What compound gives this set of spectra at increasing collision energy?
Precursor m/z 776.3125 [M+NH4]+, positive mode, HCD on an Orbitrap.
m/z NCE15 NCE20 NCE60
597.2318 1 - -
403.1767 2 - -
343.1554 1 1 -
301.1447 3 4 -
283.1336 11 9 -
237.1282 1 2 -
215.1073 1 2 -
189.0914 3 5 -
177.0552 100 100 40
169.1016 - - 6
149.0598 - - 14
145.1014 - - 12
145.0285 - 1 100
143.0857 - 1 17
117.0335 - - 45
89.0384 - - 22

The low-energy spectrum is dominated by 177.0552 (C10H9O3+), the high-energy spectrum by 145.0285 (C9H5O2+).
Fragments	283.1336 C18H19O3+; 177.0552 C10H9O3+; 149.0598 C9H9O2+; 145.1014 C11H13+; 145.0285 C9H5O2+; 143.0857 C11H11+; 117.0335 C8H5O+; 89.0384 C7H5+
Formula	C38H46O16
Smiles	C1(CO)OC(Oc2ccc(C=CC(=O)OC3CC(OC(C)=O)C(OC(C)=O)C4C3CCC3C(=O)OC(c5ccoc5)CC34C)cc2OC)C(O)C(O)C1O
